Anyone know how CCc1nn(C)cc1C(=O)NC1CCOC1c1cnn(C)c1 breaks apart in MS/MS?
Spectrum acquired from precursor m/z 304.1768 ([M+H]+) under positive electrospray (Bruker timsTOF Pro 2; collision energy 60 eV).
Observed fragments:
+++ (over 30%)	137.071 [C7H9N2O+], 109.076 [C6H9N2+]
++ (5 to 30%)	122.048, 92.049 [C6H6N+], 94.053 [C5H6N2+], 82.028 [C4H4NO+], 82.065, 68.049 [C4H6N+], 83.060 [C4H7N2+]
+ (up to 5%)	67.041 [C4H5N+], 119.061 [C7H7N2+], 84.044 [C4H6NO+], 96.044 [C5H6NO+], 80.049 [C5H6N+], 81.045 [C4H5N2+]
